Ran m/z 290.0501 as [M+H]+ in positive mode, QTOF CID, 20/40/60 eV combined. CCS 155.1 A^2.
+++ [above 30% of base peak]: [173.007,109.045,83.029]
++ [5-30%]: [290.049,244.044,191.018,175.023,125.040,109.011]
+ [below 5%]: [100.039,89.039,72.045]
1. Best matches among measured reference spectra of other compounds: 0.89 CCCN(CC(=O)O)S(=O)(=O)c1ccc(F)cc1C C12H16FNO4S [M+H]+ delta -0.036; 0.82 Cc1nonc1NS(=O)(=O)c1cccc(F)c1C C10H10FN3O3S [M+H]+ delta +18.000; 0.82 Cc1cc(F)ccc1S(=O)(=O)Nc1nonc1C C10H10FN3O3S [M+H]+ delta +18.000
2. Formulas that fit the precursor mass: C11H12FNO5S (+2.8 ppm), C7H6ClF2N9 (+8.8 ppm), C9H18Cl2NO3P (+9.3 ppm), C12H11N5S2 (-9.6 ppm); 46 CHNOPSFCl formulas within 10 ppm
3. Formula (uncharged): C11H12FNO5S
4. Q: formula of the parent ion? C11H13FNO5S+
5. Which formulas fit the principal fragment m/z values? 244.044 C10H11FNO3S+; 175.023 C7H8FO2S+; 173.007 C7H6FO2S+; 109.045 C7H6F+; 109.011 C6H5S+
6. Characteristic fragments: 109.045 = fluorobenzyl
7. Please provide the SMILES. Cc1cccc(F)c1S(=O)(=O)N1CC(O)(C(=O)O)C1
